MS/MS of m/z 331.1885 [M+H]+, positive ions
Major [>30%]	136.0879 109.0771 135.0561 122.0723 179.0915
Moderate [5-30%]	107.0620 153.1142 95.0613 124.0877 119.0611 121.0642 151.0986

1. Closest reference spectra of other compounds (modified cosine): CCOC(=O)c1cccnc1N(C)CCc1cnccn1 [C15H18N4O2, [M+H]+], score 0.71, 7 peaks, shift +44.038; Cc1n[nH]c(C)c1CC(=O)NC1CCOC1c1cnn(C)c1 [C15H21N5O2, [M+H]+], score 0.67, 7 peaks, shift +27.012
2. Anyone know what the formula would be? C16H22N6O2
3. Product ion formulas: 153.1142 C7H13N4+, 136.0879 C7H10N3+, 135.0561 C7H7N2O+, 124.0877 C6H10N3+, 122.0723 C6H8N3+, 109.0771 C6H9N2+, 107.0620 C6H7N2+, 95.0613 C5H7N2+
4. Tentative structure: CC1Cc2c(C(=O)NCc3cnc(N(C)C)nc3)n[nH]c2C(C)O1
5. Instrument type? Bruker timsTOF Pro 2
6. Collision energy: 60 eV
7. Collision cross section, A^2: 189.6
